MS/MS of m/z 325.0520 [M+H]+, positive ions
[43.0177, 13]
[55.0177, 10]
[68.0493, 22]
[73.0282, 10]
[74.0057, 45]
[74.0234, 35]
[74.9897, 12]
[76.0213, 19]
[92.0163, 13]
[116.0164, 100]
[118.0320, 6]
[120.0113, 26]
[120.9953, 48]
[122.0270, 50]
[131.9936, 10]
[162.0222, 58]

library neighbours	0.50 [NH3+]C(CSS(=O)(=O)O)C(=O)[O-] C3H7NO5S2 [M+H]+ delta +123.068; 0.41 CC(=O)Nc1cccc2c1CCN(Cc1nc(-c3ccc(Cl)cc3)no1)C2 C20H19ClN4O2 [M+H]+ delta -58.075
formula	C10H16N2O6S2
fragments	162.0222 C5H8NO3S+, 122.0270 C3H8NO2S+, 120.0113 C3H6NO2S+, 116.0164 C4H6NOS+, 76.0213 C2H6NS+, 74.0234 C2H4NO2+, 74.0057 C2H4NS+, 68.0493 C4H6N+
class	Amino acids, peptides, and analogues
name	N,N'-Diacetyl-L-cystine
smiles	CC(=O)NC(CSSCC(NC(C)=O)C(=O)O)C(=O)O
instrument	Orbitrap ID-X
collision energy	NCE 60%
